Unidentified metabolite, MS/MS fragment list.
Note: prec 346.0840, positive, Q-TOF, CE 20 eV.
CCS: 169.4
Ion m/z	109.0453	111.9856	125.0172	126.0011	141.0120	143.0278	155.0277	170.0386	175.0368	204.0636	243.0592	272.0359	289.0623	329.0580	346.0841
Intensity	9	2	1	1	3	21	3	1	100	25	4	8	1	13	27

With [M+H]+ as the ion type, we get M = 346.0840 - 1.0073 = 345.0767.
97 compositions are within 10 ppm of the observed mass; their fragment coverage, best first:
C9H18ClFN5O4P -0.5 ppm, 100%
C11H15F4N3O3S -0.9 ppm, 100%
C14H14F3N3O2S +2.4 ppm, 100%
C13H13F2N3O6 -1.5 ppm, 99%
C12H8F5N7 +1.7 ppm, 98%
Candidates C14H14F3N3O2S and C11H15F4N3O3S share identical fragment coverage; final call C14H14F3N3O2S (+2.4 ppm, RDBE 8).
Breaking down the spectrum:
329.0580 C14H12F3N2O2S+, loss of ammonia (H3N)
243.0592 C13H11N2OS+, loss of CH4F3NO
204.0636 C9H9F3NO+, loss of C5H6N2OS
175.0368 C8H6F3O+, loss of C6H9N3OS
143.0278 C5H7N2OS+, loss of C9H8F3NO
Cleaved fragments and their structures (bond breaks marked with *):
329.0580 *Cc1nc(C(=O)N(C)Cc2ccccc2OC(F)(F)F)cs1
243.0592 *Cc1nc(C(=O)N(C)Cc2ccccc2*)cs1
204.0636 *N(C)Cc1ccccc1OC(F)(F)F
175.0368 *Cc1ccccc1OC(F)(F)F
Best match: CN(Cc1ccccc1OC(F)(F)F)C(=O)c1csc(CN)n1 [C14H14F3N3O2S]
